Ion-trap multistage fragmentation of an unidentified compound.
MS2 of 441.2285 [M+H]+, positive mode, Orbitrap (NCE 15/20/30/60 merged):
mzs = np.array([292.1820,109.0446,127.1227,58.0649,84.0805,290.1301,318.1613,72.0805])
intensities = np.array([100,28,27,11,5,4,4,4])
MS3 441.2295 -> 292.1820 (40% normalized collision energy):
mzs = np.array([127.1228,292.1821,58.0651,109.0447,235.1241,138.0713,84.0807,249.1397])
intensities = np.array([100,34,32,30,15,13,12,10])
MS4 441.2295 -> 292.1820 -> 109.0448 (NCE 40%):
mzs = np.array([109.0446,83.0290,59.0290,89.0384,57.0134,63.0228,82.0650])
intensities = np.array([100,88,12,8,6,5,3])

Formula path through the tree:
C24H30FN4O3+ -(C8H7NO2)-> C16H23FN3O+ -(C9H17N3O)-> C7H6F+
1. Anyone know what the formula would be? C24H29FN4O3
2. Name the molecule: 4-{1-[(4-FLUOROPHENYL)METHYL]-2-OXOPYRROLIDIN-3-YL}-N-(4-METHOXYPHENYL)-1,4-DIAZEPANE-1-CARBOXAMIDE
3. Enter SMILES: COc1ccc(NC(=O)N2CCCN(C3CCN(Cc4ccc(F)cc4)C3=O)CC2)cc1
